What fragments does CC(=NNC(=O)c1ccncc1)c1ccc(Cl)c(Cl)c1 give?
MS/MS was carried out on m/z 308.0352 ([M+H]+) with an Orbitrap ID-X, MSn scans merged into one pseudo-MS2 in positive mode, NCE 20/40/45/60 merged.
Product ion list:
mz,intensity,formula
42.034,3,C2H4N+
51.023,5,
66.034,6,
78.034,4,C5H4N+
79.042,26,C5H5N+
80.050,39,C5H6N+
93.045,7,C5H5N2+
105.045,16,C6H5N2+
111.032,4,
120.056,4,C6H6N3+
121.040,65,C6H5N2O+
308.035,100,C14H12Cl2N3O+
